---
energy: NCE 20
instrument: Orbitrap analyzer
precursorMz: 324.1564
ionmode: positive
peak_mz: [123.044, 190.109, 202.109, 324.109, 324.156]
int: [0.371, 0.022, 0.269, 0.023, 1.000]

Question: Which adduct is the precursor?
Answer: [M+H]+
Question: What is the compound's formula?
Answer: C16H17N7O
Question: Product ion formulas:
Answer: 202.109 C10H12N5+
